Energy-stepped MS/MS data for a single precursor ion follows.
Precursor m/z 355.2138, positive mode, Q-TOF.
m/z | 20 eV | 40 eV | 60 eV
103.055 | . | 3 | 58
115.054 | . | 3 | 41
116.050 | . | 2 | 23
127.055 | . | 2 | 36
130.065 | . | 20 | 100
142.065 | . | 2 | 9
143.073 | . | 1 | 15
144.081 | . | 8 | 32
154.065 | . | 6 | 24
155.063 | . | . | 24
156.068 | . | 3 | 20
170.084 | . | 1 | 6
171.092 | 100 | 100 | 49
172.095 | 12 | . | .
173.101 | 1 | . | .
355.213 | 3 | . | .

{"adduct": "[M+H]+", "fragments": "171.092 C11H11N2+, 156.068 C10H8N2+, 154.065 C11H8N+", "formula": "C20H26N4O2", "smiles": "Cn1cc(CN2CCN(C(=O)C3CCCO3)CC2)c(-c2ccccc2)n1", "name": "1-[(1-methyl-3-phenyl-1H-pyrazol-4-yl)methyl]-4-(oxolane-2-carbonyl)piperazine"}
